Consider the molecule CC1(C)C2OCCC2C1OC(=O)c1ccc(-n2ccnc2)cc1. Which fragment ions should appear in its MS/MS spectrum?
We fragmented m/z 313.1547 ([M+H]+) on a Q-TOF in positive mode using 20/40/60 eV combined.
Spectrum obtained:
strong (>30%): 189.0673 [C10H9N2O2+] / 313.1556 [C18H21N2O3+]
medium (5-30%): 91.0549 [C7H7+] / 118.0656 / 145.0768 [C9H9N2+]
weak (<5%): 104.0500 / 117.0580 / 144.0689 [C9H8N2+] / 148.0404
Collision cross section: 187.4
